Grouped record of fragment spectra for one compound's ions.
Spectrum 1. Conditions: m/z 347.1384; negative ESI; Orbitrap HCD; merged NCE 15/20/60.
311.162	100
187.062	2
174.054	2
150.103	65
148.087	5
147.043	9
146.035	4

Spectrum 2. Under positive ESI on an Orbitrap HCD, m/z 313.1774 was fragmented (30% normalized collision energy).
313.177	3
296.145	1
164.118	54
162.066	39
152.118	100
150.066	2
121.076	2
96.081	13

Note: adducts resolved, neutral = 312.1690 from 347.1384 as [M+Cl]-; 312.1701 from 313.1774 as [M+H]+.
1. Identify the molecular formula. C16H20N6O
2. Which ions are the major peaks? from the [M+Cl]- precursor, 311.162 C16H19N6O-; 150.103 C8H12N3-; 148.087 C8H10N3-; 146.035 C7H4N3O-
3. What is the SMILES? COc1ccc2[nH]c(CN3CCC(c4ncc[nH]4)CC3)nc2n1
